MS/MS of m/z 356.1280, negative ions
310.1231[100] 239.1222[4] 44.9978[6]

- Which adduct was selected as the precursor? [M+HCOO]-
- What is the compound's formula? C14H21N3O3S
- Determine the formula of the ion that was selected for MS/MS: C15H22N3O5S-
- Contained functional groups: amide; tertiary amine; thioether; morpholine
- What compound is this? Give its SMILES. O=C(NCC1(N2CCOCC2)CCSCC1)c1ccno1
- Which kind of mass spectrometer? Orbitrap ID-X
- Collision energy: NCE 15%
